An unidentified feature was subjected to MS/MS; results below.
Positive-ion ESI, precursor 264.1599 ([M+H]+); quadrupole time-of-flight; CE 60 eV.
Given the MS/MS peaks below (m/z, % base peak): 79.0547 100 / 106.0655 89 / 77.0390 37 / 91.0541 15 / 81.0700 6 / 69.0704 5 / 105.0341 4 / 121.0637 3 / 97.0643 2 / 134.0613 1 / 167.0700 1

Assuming [M+H]+, what neutral mass results? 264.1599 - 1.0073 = 263.1526 Da.
Elemental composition C15H21NO3 (+1.8 ppm, RDBE 6), picked from 8 formulas within 10 ppm.
Given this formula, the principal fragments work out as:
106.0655 C7H8N+, loss of C8H14O3
105.0341 C7H5O+, loss of C8H17NO2
91.0541 C7H7+, loss of C8H15NO3; benzyl/tropylium
81.0700 C6H9+, loss of C9H13NO3
79.0547 C6H7+, loss of C9H15NO3
77.0390 C6H5+, loss of C9H17NO3; phenyl
69.0704 C5H9+, loss of C10H13NO3
Candidate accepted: COC(C(=O)NC1(C)CCOCC1)c1ccccc1, C15H21NO3.
